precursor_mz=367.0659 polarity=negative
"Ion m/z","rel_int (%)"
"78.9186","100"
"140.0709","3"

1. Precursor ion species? [M-H]-
2. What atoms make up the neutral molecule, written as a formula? C16H21BrN2O3
3. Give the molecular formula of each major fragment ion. 78.9186 Br-
4. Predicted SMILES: CN(Cc1ccccc1Br)C(=O)CN1CCCC(C(=O)O)C1
5. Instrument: Bruker timsTOF Pro 2
6. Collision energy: 60 eV
7. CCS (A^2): 177.1
